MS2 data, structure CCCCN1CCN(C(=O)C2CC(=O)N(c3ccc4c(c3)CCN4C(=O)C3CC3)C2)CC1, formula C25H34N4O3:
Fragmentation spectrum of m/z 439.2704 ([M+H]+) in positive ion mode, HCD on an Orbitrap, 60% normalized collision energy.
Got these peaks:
Ion m/z	intensity	ion
225.1599	5	C12H21N2O2+
215.1180	100	C13H15N2O+
197.1649	6	C11H21N2O+
154.1227	6	C9H16NO+
147.0917	45	C9H11N2+
143.1544	2	C8H19N2+
141.1388	3	C8H17N2+
120.0808	4	C8H10N+
69.0335	3	C4H5O+
